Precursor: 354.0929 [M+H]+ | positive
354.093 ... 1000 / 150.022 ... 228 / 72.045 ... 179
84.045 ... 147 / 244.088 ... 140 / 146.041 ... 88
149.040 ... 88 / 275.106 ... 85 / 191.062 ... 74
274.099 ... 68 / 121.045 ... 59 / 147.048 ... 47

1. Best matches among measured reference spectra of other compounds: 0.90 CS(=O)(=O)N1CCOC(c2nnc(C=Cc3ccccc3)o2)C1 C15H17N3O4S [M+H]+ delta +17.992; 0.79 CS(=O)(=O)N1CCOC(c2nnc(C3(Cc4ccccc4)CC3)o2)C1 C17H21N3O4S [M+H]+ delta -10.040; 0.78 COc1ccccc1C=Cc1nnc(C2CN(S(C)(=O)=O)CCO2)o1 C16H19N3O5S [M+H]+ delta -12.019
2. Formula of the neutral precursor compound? C15H16FN3O4S
3. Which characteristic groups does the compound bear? sulfonamide, benzene ring, morpholine, aryl fluoride
4. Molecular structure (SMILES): CS(=O)(=O)N1CCOC(c2nnc(C=Cc3ccc(F)cc3)o2)C1
5. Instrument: Bruker timsTOF Pro 2
6. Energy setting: stepped 20/40/60 eV
7. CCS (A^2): 181.0
